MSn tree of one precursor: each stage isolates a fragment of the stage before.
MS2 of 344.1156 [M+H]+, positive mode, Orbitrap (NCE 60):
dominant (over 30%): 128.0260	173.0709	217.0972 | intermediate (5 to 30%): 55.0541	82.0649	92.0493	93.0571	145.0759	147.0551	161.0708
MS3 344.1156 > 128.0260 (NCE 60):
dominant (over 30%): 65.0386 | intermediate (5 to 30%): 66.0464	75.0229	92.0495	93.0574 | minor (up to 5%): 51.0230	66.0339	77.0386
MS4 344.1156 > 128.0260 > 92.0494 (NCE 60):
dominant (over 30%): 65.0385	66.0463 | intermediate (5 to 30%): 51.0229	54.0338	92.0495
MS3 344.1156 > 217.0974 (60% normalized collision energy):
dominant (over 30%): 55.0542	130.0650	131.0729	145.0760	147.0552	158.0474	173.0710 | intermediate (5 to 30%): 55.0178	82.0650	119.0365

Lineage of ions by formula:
C18H19ClN3O2+ -(C12H12N2O2)-> C6H7ClN+ -(ClH)-> C6H6N+
C18H19ClN3O2+ -(C6H6ClN)-> C12H13N2O2+
Molecular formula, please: C18H18ClN3O2. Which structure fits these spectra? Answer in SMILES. O=C(Nc1cccc(N2CCCCC2=O)c1)Nc1ccccc1Cl.
